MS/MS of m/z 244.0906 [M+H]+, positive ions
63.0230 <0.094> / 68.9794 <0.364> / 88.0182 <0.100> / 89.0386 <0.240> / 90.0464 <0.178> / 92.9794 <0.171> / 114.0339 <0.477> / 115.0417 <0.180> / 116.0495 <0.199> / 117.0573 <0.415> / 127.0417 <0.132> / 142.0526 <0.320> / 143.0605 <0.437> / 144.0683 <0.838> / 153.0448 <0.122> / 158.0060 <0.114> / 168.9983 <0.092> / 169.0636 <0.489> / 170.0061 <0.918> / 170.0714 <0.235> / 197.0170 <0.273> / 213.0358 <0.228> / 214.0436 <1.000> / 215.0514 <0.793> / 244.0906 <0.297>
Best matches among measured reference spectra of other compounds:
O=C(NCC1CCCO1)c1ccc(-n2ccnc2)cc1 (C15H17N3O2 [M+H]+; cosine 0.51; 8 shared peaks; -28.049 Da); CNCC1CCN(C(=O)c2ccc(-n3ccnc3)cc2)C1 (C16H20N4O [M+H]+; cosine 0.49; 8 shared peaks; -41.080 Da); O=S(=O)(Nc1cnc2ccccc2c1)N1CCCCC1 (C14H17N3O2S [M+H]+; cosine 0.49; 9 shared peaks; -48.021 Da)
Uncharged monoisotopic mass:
243.0830
Formula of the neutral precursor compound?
C13H13N3S
Can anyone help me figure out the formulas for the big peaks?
215.0514 C11H9N3S+, 214.0436 C11H8N3S+, 170.0061 C10H4NS+
What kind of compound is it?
Quinolines and derivatives / Aminoquinolines and derivatives
Predicted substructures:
benzene ring, pyridine, thiazole
What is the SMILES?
CCCc1nc2c(N)nc3ccccc3c2s1
Instrument:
Orbitrap ID-X, MSn scans merged into one pseudo-MS2
Which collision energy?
stepped or merged NCE 20/40/60
